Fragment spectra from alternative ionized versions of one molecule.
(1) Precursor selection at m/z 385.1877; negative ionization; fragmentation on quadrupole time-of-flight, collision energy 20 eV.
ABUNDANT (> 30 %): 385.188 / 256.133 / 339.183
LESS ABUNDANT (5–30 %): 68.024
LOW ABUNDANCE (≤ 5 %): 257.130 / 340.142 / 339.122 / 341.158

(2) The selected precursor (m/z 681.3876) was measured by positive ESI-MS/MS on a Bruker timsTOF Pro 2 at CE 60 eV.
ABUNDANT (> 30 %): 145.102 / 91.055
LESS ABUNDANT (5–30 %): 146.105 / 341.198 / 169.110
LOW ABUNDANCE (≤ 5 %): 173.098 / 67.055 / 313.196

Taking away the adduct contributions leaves 340.1895 from 385.1877 as [M+HCOO]-, 340.1902 from 681.3876 as [2M+H]+.
What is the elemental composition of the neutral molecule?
C19H24N4O2
Main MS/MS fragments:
from the [M+HCOO]- precursor, 339.183 C19H23N4O2-, 256.133 C16H18NO2-, 68.024 C2H2N3-
Any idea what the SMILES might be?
O=C(N1CCC(O)(Cn2ccnn2)C1)C1(Cc2ccccc2)CCC1
